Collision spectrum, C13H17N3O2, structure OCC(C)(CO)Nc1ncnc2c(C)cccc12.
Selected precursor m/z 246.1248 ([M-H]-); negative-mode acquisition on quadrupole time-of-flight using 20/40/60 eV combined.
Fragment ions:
(131.0610, 17%) C8H7N2-; (141.0458, 17%) C9H5N2-; (143.0609, 2%) C9H7N2-; (157.0771, 56%); (158.0727, 49%) C9H8N3-; (182.0723, 2%) C11H8N3-; (196.0884, 3%) C12H10N3-; (198.1038, 55%) C12H12N3-; (214.0986, 16%) C12H12N3O-; (216.1142, 2%) C12H14N3O-; (246.1256, 100%) C13H16N3O2-
CCS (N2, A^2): 156.9
